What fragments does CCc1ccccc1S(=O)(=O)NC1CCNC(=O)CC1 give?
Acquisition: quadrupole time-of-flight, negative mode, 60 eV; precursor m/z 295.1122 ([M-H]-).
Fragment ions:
m/z 63.9616: 14% = O2S-; 77.9648: 17% = NO2S-; 78.9726: 100% = HNO2S-; 79.9807: 36% = H2NO2S-; 106.0416: 14%; 120.0801: 14%; 149.0061: 15% = C8H5OS-; 184.0437: 86% = C8H10NO2S-
CCS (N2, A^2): 177.8
